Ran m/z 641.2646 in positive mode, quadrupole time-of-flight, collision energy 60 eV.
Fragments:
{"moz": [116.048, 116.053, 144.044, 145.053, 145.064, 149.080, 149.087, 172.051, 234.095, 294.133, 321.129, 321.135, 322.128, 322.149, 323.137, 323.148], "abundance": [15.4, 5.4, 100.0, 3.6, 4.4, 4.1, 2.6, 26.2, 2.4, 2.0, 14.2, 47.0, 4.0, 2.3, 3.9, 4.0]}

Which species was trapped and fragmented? [2M+H]+. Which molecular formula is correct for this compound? C18H16N4O2. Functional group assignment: amide, phenol, benzene ring. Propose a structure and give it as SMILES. O=C(c1cccc(-n2ccnn2)c1)N1CCCc2cccc(O)c21.
